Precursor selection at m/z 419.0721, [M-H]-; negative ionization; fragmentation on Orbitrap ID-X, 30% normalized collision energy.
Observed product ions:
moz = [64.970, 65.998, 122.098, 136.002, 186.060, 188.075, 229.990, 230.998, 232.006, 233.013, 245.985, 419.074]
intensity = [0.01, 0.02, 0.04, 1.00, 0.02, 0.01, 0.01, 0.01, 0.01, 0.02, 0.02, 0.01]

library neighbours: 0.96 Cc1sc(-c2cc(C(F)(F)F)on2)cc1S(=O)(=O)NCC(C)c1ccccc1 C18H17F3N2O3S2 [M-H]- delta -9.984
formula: C17H19F3N2O3S2
fragments: 136.002 C4HF3NO-; 122.098 C8H12N-
smiles: Cc1sc(-c2cc(C(F)(F)F)on2)cc1S(=O)(=O)NCCC1=CCCCC1
name: N-[2-(CYCLOHEX-1-EN-1-YL)ETHYL]-2-METHYL-5-[5-(TRIFLUOROMETHYL)-1,2-OXAZOL-3-YL]THIOPHENE-3-SULFONAMIDE
